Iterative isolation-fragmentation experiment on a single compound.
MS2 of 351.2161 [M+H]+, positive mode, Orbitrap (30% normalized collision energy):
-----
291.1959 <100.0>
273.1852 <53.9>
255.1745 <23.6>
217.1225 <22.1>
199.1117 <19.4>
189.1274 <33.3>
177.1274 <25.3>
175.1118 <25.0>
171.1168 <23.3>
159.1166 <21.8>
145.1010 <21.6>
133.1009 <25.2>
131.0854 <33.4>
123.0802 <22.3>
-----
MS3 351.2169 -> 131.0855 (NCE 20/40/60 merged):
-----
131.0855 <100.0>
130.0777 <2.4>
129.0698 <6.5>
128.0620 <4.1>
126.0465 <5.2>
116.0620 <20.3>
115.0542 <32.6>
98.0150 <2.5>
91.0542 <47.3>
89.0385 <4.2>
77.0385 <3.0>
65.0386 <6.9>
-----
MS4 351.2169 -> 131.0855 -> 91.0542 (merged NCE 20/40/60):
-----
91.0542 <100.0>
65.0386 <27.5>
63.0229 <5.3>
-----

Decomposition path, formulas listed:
C20H31O5+ -(C10H20O5)-> C10H11+ -(C3H4)-> C7H7+
Best-fit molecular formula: C20H30O5. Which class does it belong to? Lipids and lipid-like molecules > Fatty Acyls > Fatty acids and conjugates. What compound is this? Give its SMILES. CCC=CCC1=C(CCCCC(CCC(=O)O)OC(C)=O)CCC1=O.
